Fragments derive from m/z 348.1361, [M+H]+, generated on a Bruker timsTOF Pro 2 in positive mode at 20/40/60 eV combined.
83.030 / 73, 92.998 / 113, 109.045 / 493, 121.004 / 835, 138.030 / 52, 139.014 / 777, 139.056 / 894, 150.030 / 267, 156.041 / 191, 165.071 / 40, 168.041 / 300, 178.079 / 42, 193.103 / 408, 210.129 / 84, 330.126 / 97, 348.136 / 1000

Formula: C17H18FN3O4
Fragments: 193.103 C12H14FO+; 168.041 C6H6N3O3+; 156.041 C5H6N3O3+; 150.030 C6H4N3O2+; 139.056 C8H8FO+; 139.014 C5H3N2O3+; 121.004 C5HN2O2+; 109.045 C7H6F+
Diagnostic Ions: 109.045 = fluorobenzyl
Smiles: c1(OC)c(F)cccc1CC1CCCN1C(=O)c1cc(C(=O)O)[nH]n1
